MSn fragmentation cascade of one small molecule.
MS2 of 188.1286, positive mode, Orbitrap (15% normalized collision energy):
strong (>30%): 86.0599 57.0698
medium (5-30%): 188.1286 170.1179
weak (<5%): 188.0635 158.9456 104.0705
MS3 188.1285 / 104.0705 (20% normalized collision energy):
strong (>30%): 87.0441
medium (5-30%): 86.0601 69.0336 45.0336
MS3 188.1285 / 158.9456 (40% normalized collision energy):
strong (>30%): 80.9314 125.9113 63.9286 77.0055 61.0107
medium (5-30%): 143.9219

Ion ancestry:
C9H18NO3+, minus C5H8O gives C4H10NO2+
{"adduct": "[M+H]+", "formula": "C9H17NO3", "class": "Organic acids and derivatives > Carboxylic acids and derivatives > Amino acids, peptides, and analogues", "smiles": "CC(C)(C)C(=O)NCCCC(=O)O", "name": "Pivagabine"}
